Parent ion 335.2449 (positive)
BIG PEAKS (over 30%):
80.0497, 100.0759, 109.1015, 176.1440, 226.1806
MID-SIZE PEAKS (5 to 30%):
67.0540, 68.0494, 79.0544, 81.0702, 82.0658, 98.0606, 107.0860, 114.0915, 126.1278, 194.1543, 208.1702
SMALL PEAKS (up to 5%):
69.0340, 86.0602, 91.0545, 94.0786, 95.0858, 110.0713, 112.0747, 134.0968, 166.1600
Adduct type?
[M+H]+
Chemical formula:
C18H30N4O2
Q: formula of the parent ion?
C18H31N4O2+
SMILES:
c1(C2CC(OC)CN2CC2(O)CCC(C)CC2)nnc2n1CCC2
MS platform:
Bruker timsTOF Pro 2
Energy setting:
60 eV
CCS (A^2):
184.1
